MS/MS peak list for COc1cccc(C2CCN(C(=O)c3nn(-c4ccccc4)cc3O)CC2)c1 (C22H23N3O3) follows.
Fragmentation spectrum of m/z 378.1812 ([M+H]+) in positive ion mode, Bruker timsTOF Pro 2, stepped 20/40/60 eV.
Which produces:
n|m/e|int
1|77.0388|6
2|84.0813|4
3|104.0499|10
4|132.0449|4
5|187.0512|94
6|192.1393|54
7|378.1822|100
CCS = 199.4
